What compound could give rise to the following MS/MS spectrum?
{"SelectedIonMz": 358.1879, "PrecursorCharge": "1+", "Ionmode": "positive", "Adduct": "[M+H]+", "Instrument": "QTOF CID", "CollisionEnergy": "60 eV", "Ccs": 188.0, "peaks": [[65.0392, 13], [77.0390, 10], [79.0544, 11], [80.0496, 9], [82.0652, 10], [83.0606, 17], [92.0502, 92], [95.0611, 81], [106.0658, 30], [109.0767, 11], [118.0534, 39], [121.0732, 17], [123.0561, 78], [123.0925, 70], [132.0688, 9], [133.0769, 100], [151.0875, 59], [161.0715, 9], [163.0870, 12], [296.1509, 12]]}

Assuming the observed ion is [M+H]+, M is 358.1879 - 1.0073 = 357.1806 Da.
Searched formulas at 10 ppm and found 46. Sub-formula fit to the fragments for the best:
C18H23N5O3 +1.5 ppm, 100%
C15H24FN5O4 -1.7 ppm, 100%
C12H24N9O2P +4.4 ppm, 100%
C15H27N5O3S -7.9 ppm, 98%
Tie-break: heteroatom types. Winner C18H23N5O3 (+1.5 ppm, RDBE 10); runner-up C15H24FN5O4 needs more element kinds.
Explained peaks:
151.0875 C8H11N2O+, loss of C10H13N3O2
133.0769 C8H9N2+, loss of C10H15N3O3
123.0925 C7H11N2+, loss of C11H13N3O3
123.0561 C6H7N2O+, loss of C12H17N3O2
118.0534 C7H6N2+, loss of C11H18N3O3
95.0611 C5H7N2+, loss of C13H17N3O3
92.0502 C6H6N+, loss of C12H18N4O3
Annotated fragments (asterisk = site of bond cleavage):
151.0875 *c1cn(C)nc1C1CCOC1
95.0611 *Nc1ccc(*)cn1
Compound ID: 1-methyl-N-[5-(morpholin-4-yl)pyridin-2-yl]-3-(oxolan-3-yl)-1H-pyrazole-4-carboxamide; molecular formula C18H23N5O3; SMILES Cn1cc(C(=O)Nc2ccc(N3CCOCC3)cn2)c(C2CCOC2)n1
